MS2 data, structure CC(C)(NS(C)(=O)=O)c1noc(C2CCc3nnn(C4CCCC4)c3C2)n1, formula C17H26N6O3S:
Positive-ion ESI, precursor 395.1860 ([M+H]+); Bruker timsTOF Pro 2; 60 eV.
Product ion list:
67.055 9 C5H7+
77.039 15
93.058 8
94.066 19
122.072 100 C6H8N3+
136.043 5 C4H10NO2S+
150.066 3 C7H8N3O+
232.120 3 C11H14N5O+
CCS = 182.9
